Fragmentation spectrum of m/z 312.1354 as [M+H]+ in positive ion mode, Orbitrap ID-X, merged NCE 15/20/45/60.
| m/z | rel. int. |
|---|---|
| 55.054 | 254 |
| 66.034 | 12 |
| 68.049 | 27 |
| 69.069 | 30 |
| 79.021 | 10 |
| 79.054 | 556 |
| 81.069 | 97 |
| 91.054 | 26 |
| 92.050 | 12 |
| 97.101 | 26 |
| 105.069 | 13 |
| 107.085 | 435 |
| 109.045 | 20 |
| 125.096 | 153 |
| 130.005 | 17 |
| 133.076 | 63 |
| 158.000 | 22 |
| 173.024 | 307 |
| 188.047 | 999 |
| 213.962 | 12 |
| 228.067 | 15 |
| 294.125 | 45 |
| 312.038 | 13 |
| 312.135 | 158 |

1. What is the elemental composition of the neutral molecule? C16H22ClNO3
2. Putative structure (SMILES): COc1cc(NC(=O)CCC2CCCC2)c(OC)cc1Cl
